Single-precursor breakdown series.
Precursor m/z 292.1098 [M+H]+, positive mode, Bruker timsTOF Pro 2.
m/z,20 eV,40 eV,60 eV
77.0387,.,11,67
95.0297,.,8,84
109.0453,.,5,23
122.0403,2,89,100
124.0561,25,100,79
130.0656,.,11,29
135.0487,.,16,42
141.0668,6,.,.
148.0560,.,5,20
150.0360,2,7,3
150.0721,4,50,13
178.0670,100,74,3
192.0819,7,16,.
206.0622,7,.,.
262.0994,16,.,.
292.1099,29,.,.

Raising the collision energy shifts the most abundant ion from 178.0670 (C10H9FNO+) to 122.0403 (C7H5FN+).
1. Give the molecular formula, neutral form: C14H14FN3O3
2. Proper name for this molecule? 1-(2-fluorophenyl)-4-[3-(methoxymethyl)-1,2,4-oxadiazol-5-yl]pyrrolidin-2-one
3. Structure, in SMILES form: COCc1noc(C2CC(=O)N(c3ccccc3F)C2)n1
